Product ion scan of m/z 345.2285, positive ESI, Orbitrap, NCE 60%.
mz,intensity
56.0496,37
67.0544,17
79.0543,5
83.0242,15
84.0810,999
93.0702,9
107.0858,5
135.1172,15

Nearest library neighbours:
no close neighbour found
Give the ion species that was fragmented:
[M+H]+
Neutral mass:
344.2212
State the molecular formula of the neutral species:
C19H28N4O2
Determine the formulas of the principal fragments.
84.0810 C5H10N+; 56.0496 C3H6N+
Which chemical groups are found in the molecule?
urea; piperidine
Proposed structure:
Cc1noc(C2CCCCN2C(=O)NC2CC3CC2C2CCCC32)n1
